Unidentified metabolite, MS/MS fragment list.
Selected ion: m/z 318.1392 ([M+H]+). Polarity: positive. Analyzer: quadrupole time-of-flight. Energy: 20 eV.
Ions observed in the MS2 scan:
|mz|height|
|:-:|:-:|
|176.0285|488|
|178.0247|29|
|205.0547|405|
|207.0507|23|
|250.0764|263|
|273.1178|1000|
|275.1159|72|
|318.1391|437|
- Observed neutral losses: CH3NO (formamide (or NH3 + CO)) to 273.1178
- Predicted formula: C15H19N5OS
- Tentative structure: NC(=O)CN(Cc1csc(-c2ncccn2)n1)C1CCCC1
- Chemical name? 2-[cyclopentyl({[2-(pyrimidin-2-yl)-1,3-thiazol-4-yl]methyl})amino]acetamide
